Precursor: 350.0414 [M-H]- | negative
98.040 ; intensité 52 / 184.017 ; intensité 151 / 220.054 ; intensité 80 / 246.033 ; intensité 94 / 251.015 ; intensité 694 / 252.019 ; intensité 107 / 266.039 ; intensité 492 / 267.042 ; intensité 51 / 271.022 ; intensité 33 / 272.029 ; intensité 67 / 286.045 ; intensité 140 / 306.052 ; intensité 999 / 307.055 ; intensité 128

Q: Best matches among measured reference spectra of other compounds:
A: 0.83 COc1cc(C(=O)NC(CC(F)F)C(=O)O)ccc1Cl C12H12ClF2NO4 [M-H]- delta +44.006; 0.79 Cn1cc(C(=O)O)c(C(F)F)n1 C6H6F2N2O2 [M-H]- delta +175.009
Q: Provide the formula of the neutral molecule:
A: C14H13ClF3NO4
Q: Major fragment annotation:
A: 306.052 C13H12ClF3NO2-, 286.045 C13H11ClF2NO2-, 272.029 C12H9ClF2NO2-, 271.022 C12H6F3O4-, 266.039 C13H10ClFNO2-, 246.033 C13H9ClNO2-, 220.054 C12H11ClNO-, 184.017 C8H7ClNO2-
Q: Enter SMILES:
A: COc1cc(C(=O)N2CCC(C(=O)O)(C(F)(F)F)C2)ccc1Cl
Q: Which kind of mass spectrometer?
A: Bruker timsTOF Pro 2
Q: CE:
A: 20 eV
Q: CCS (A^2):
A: 170.3
